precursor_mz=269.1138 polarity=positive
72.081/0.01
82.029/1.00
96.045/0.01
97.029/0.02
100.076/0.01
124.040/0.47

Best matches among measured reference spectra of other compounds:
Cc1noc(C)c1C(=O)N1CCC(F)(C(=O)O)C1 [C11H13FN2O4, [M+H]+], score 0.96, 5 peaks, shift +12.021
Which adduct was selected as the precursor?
[M+H]+
Give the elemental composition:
C12H16N2O5
Identify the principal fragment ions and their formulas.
124.040 C6H6NO2+, 82.029 C4H4NO+
Functional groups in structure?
carboxylic acid; amide; morpholine
Common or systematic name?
rac-(2R,6R)-4-(3,5-dimethyl-1,2-oxazole-4-carbonyl)-6-methylmorpholine-2-carboxylic acid
Give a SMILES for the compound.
Cc1noc(C)c1C(=O)N1CC(C)OC(C(=O)O)C1
MS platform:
Bruker timsTOF Pro 2
Which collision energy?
40 eV
